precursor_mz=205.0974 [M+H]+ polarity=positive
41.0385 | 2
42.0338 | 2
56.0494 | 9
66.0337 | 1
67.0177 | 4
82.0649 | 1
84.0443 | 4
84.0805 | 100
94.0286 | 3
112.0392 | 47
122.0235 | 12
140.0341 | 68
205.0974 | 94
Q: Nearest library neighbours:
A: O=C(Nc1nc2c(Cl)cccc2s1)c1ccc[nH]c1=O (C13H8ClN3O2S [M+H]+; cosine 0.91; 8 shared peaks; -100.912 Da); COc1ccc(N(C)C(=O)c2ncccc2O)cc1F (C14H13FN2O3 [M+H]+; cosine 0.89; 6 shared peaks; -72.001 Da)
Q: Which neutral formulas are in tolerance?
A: C11H12N2O2 (+1.2 ppm), C8H13FN2O3 (-4.4 ppm)
Q: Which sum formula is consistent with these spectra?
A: C11H12N2O2
Q: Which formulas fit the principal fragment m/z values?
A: 122.0235 C6H4NO2+, 112.0392 C5H6NO2+, 84.0805 C5H10N+, 67.0177 C4H3O+, 56.0494 C3H6N+
Q: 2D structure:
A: O=C1c2cccnc2OCC2CCCN12
Q: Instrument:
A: Orbitrap ID-X
Q: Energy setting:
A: NCE 20/30/60 merged
